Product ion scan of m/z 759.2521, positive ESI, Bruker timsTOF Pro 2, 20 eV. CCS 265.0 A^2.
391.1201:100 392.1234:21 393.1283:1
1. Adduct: [2M+Na]+
2. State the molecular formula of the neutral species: C19H20N4O2S
3. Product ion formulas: 391.1201 C19H20N4NaO2S+
